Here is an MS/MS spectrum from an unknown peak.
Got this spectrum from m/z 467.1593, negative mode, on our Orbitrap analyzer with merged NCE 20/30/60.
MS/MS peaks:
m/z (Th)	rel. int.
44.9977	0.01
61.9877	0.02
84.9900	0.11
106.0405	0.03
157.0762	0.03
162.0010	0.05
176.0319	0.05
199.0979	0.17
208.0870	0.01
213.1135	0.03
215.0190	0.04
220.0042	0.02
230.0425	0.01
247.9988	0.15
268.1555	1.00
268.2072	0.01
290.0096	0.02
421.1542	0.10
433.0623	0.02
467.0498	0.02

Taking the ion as [M+HCOO]-, the neutral mass is 467.1593 - 44.9982 = 422.1611 Da.
My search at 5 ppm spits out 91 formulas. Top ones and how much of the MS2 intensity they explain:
C20H27FN4OS2 +0.2 ppm, 87%
C22H22F4N2O2 -1.5 ppm, 83%
C15H19F5N8O +2.1 ppm, 82%
C21H23N6O2P -2.2 ppm, 86%
C22H23ClN6O -2.6 ppm, 87%
Explained-intensity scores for C22H23ClN6O and C20H27FN4OS2 are indistinguishable; the molecular formula is C22H23ClN6O (-2.6 ppm, RDBE 14).
Proposed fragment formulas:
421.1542 C22H22ClN6O-, loss of formic acid from the adduct (CH2O2)
199.0979 C11H11N4-, loss of C12H13ClN2O3
The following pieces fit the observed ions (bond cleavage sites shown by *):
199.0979 *N(*)c1nc(C)cc(Nc2ccccc2)n1
This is N-(4-CHLOROPHENYL)-4-[4-METHYL-6-(PHENYLAMINO)PYRIMIDIN-2-YL]PIPERAZINE-1-CARBOXAMIDE (C22H23ClN6O): Cc1cc(Nc2ccccc2)nc(N2CCN(C(=O)Nc3ccc(Cl)cc3)CC2)n1
